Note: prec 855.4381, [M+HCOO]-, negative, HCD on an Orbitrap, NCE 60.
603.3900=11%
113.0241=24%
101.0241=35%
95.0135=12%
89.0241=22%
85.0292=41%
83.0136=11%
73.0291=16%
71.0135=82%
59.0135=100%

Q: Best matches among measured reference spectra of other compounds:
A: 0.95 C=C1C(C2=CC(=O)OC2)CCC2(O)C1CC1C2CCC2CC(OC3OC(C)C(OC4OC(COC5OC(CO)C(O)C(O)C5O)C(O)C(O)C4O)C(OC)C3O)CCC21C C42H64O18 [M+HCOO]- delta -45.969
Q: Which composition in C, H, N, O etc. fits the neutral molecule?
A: C42H66O15
Q: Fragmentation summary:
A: 85.0292 C4H5O2-; 71.0135 C3H3O2-; 59.0135 C2H3O2-
Q: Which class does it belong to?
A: Lipids and lipid-like molecules > Prenol lipids > Terpene glycosides
Q: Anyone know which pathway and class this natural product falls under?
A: Terpenoids; Triterpenoids; Ursane and Taraxastane triterpenoids
Q: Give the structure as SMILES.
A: CC1CCC2(C(=O)OC3OC(CO)C(O)C(O)C3O)CCC3(C(=O)O)C(=CCC4C5(C)CCC(OC6OC(CO)C(O)C(O)C6O)C(C)(C)C5CCC43C)C2C1C
Q: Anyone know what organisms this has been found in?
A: Tetraena coccinea, Tetraena gaetula and others
